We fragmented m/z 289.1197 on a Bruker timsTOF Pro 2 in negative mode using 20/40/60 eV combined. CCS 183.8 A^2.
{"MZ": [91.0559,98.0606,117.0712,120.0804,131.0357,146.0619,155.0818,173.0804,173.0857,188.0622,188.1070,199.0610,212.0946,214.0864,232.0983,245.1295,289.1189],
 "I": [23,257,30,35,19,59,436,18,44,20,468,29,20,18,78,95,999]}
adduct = [M-H]-
neutral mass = 290.1267
precursor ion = C15H17N2O4-
fragments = 245.1295 C14H17N2O2-, 232.0983 C13H14NO3-, 188.1070 C12H14NO-, 173.0857 C11H11NO-, 155.0818 C7H11N2O2-, 146.0619 C9H8NO-, 120.0804 C8H10N-, 98.0606 C5H8NO-
neutral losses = CO2 (carbon dioxide) to 245.1295
formula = C15H18N2O4
rdbe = 8
groups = carboxylic acid, amide, benzene ring
smiles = CNC(=O)C1(C(=O)N(C)Cc2ccc(C(=O)O)cc2)CC1
name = 4-({N-methyl-1-[1-(methylcarbamoyl)cyclopropyl]formamido}methyl)benzoic acid
